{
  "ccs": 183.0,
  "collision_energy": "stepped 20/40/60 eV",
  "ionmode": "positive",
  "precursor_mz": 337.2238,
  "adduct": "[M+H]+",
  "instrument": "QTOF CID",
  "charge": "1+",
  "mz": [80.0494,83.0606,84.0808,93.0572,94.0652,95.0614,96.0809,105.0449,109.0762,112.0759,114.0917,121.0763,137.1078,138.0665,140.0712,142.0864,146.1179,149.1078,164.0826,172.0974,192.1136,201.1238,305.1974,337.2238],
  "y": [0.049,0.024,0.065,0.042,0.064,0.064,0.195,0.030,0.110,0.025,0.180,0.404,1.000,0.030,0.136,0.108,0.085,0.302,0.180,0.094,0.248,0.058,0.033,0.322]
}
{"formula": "C17H28N4O3", "smiles": "COC1(CO)CCCN(C(=O)NCc2c(C3CCC3)cnn2C)C1"}
